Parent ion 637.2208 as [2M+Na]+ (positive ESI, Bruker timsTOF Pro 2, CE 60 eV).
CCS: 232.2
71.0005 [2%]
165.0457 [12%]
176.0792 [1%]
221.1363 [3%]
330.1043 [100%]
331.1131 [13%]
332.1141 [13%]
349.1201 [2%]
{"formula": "C15H18FN3OS", "smiles": "Cc1nc(CN(C)C(=O)NC(C)c2ccc(F)cc2)cs1", "name": "1-[1-(4-fluorophenyl)ethyl]-3-methyl-3-[(2-methyl-1,3-thiazol-4-yl)methyl]urea"}
